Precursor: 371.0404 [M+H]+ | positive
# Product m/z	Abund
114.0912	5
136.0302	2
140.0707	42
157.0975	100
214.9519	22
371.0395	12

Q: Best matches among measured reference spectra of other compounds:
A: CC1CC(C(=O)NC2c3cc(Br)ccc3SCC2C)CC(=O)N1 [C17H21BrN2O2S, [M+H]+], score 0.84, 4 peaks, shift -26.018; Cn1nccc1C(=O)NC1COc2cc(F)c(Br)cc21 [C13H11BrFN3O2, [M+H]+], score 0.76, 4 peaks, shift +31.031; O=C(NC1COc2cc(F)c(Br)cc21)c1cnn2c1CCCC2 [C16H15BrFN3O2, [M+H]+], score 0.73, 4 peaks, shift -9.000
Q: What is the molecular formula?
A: C15H16BrFN2O3
Q: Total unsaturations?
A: 8
Q: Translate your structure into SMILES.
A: C12CCC(COC1)N2C(=O)NC1COc2cc(F)c(Br)cc21
Q: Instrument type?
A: Bruker timsTOF Pro 2
Q: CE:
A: 20 eV
